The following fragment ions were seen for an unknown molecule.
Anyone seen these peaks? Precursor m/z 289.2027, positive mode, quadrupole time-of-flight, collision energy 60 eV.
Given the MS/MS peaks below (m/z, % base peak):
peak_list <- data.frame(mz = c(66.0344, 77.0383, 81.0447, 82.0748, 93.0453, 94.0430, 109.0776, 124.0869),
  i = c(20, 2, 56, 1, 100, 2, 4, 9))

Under [M+H]+, neutral M equals 289.2027 - 1.0073 = 288.1954 Da.
Only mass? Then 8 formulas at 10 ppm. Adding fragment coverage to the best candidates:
C16H24N4O +1.4 ppm, 99%
C13H25FN4O2 -2.5 ppm, 99%
C14H29N2O2P -4.3 ppm, 47%
C15H29ClN2O -4.9 ppm, 6%
C9H21FN10 +6.8 ppm, 99%
Coverage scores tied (C16H24N4O, C9H21FN10); formula set to C16H24N4O (+1.4 ppm, RDBE 7).
Subformula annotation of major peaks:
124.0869 C6H10N3+, loss of C10H15NO
109.0776 C6H9N2+, loss of C10H16N2O
93.0453 C5H5N2+, loss of C11H20N2O
81.0447 C4H5N2+, loss of C12H20N2O
66.0344 C4H4N+, loss of C12H21N3O
Correct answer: CN(Cc1cnccn1)C(=O)NC1CC1C1CCCCC1 with formula C16H24N4O
